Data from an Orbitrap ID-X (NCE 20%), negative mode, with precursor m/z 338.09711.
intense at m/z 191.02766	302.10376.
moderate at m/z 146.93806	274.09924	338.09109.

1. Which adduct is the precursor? [M-H]-
2. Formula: C18H17N3O2S
3. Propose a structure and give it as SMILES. Cc1cc(C)cc(NC(=O)CSc2ccc(-c3ccco3)nn2)c1
